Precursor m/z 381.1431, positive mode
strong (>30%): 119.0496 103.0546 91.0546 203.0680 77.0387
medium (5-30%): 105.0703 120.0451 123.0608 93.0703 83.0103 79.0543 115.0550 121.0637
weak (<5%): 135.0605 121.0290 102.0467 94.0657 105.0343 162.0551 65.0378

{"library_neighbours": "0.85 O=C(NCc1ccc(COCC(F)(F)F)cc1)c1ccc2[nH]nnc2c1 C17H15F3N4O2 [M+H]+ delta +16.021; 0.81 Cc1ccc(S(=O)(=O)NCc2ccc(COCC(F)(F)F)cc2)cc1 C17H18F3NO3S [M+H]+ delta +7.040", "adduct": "[M+H]+", "neutral_mass": "380.1348", "formula": "C19H19F3N2O3", "fragments": "119.0496 C8H7O+; 103.0546 C8H7+; 91.0546 C7H7+", "diagnostic_ions": "91.0546 = benzyl/tropylium, 77.0387 = phenyl", "rdbe": "10", "groups": "amide; benzene ring; trifluoromethyl", "smiles": "CC(=O)Nc1ccc(C(=O)NCc2ccc(COCC(F)(F)F)cc2)cc1", "instrument": "Bruker timsTOF Pro 2", "collision_energy": "60 eV", "ccs": "199.3"}
